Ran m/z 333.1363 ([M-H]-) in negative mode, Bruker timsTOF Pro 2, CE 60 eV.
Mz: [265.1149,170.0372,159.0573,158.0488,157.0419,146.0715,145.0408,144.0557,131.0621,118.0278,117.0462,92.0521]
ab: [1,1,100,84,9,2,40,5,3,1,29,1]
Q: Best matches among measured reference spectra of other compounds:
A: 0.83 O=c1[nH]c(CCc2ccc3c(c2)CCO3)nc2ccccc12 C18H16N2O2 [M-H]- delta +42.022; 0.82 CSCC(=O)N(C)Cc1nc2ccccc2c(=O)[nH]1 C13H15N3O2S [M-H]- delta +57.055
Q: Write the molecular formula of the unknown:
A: C19H18N4O2
Q: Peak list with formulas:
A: 159.0573 C9H7N2O-; 158.0488 C9H6N2O-; 145.0408 C8H5N2O-
Q: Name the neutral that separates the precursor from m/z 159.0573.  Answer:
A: C10H10N2O
Q: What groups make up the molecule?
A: lactam, aniline nitrogen, benzene ring, pyrimidine
Q: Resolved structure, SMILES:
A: CC1CC(=O)Nc2ccccc2N1Cc1nc2ccccc2c(=O)[nH]1
